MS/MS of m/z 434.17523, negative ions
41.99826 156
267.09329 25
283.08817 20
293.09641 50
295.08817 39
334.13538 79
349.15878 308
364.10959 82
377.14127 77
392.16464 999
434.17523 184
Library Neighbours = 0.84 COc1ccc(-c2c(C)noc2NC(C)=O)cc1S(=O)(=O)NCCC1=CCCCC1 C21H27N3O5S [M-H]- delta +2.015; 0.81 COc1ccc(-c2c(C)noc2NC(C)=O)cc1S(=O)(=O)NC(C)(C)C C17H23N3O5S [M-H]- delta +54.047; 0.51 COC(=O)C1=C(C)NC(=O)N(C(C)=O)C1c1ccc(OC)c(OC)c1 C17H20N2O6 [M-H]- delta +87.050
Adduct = [M-H]-
Neutral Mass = 435.1828
Formula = C21H29N3O5S
Precursor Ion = C21H28N3O5S-
Fragments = 392.16464 C19H26N3O4S-, 349.15878 C18H25N2O3S-, 41.99826 CNO-
Diagnostic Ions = 41.99826 = cyanate
Groups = amide; methoxy; sulfonamide; benzene ring
Smiles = CCc1noc(NC(C)=O)c1-c1ccc(OC)c(S(=O)(=O)NC2CCCCCC2)c1
Name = N-{4-[3-(CYCLOHEPTYLSULFAMOYL)-4-METHOXYPHENYL]-3-ETHYL-1,2-OXAZOL-5-YL}ACETAMIDE
Instrument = Orbitrap ID-X
Collision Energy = NCE 30%
